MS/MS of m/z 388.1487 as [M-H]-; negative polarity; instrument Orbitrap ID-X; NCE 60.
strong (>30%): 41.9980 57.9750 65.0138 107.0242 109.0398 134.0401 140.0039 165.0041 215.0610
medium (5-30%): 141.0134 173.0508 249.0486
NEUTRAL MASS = 389.1573
PRECURSOR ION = C20H23FN3O2S-
FRAGMENTS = 140.0039 C5H4N2OS-; 109.0398 C5H5N2O-; 107.0242 C5H3N2O-; 65.0138 C3HN2-; 41.9980 CNO-
DIAGNOSTIC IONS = 41.9980 = cyanate
FORMULA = C20H24FN3O2S
RDBE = 10
GROUPS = amide, thioether, benzene ring, pyrimidine, aryl fluoride
SMILES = O=C(Cc1cc(=O)nc(SCc2ccc(F)cc2)[nH]1)NCC1CCCCC1
